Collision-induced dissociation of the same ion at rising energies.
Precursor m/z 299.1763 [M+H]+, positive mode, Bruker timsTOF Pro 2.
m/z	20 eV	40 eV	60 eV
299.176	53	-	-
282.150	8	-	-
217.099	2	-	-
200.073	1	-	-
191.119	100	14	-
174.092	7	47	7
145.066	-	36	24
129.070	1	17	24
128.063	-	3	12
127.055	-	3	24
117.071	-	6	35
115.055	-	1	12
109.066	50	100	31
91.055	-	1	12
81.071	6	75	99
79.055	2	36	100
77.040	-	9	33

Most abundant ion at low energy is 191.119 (C11H15N2O+); at high energy it is 79.055 (C6H7+).
Label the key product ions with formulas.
191.119 C11H15N2O+, 174.092 C11H12NO+, 145.066 C10H9O+, 129.070 C10H9+, 128.063 C10H8+, 127.055 C10H7+, 117.071 C9H9+, 115.055 C9H7+
Deduce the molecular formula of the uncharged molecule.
C18H22N2O2
Molecular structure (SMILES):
NC(=O)C1CN(C(=O)C2C3CCCC32)CC1c1ccccc1
